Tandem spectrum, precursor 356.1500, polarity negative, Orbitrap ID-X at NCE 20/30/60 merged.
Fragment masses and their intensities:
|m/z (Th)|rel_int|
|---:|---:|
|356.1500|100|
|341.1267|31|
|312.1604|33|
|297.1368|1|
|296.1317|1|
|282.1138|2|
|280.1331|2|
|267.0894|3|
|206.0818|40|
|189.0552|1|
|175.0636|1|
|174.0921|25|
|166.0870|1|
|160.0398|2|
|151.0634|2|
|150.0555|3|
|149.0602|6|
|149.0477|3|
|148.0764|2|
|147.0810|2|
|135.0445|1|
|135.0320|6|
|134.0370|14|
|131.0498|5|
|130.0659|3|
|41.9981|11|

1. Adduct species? [M-H]-
2. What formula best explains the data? C20H23NO5
3. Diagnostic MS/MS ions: 41.9981 = cyanate
4. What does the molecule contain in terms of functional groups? carboxylic acid, amide, methoxy, benzene ring
5. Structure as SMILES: COc1ccc(OC)c(C(C)NC(=O)CCc2ccc(C(=O)O)cc2)c1
